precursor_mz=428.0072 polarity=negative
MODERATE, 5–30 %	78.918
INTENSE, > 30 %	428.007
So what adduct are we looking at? [M-H]-. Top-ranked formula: C19H16BrN3O2S. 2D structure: c12nn(-c3ccc(C)cc3)c(NC(=O)c3ccccc3Br)c1C[S+]([O-])C2. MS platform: Orbitrap ID-X. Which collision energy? NCE 20%.
